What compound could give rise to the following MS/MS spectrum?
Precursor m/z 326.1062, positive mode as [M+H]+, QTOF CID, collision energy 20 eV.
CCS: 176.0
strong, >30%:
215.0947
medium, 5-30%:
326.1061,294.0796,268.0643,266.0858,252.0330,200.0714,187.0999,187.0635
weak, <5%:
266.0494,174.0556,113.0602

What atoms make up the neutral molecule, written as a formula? C15H19NO5S
SMILES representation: COC(C(=O)N1CCOc2ccc(S(C)(=O)=O)cc21)C1CC1
